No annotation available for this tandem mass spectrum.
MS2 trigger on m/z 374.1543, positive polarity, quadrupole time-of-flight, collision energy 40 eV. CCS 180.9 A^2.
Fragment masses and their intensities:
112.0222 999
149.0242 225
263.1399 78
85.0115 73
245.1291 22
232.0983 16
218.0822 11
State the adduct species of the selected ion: [M+H]+. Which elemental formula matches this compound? C19H23N3O3S. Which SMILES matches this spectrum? Cc1ncsc1CN(C)CC1CCN(C(=O)c2cccc(C(=O)O)c2)C1.
